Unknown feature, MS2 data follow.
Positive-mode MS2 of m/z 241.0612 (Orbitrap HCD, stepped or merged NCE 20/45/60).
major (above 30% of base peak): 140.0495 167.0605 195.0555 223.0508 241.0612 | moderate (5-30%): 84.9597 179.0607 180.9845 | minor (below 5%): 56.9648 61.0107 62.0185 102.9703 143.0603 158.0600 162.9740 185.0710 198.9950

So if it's [M+H]+, the molecule itself is 241.0612 - 1.0073 = 240.0539 Da.
Of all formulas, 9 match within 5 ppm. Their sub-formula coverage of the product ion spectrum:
C5H10ClFN6O2 +0.6 ppm, 46%
C6H14ClN4O2P -1.5 ppm, 22%
C13H8N2O3 +1.8 ppm, 83%
C8H11F3N2OS -2.1 ppm, 24%
C11H10F2N2S +2.7 ppm, 17%
Peak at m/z 167.0605: consistent with C11H7N2+ from C13H8N2O3, impossible for C5H10ClFN6O2.
Selected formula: C13H8N2O3 (error +1.8 ppm, RDBE 11).
What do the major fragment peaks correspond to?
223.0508 C13H7N2O2+, loss of water (H2O)
195.0555 C12H7N2O+, loss of formic acid (or H2O + CO) (CH2O2)
179.0607 C12H7N2+, loss of CH2O3
167.0605 C11H7N2+, loss of C2H2O3
Portions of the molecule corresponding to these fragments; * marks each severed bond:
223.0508 *C(=O)c1c[nH]c2c(ccc3cccnc32)c1=O
195.0555 *c1c[nH]c2c(ccc3cccnc32)c1=O
What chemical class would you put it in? Phenanthrolines
Solution: 1,4-DPCA (C13H8N2O3), SMILES O=C(O)c1c[nH]c2c(ccc3cccnc32)c1=O.
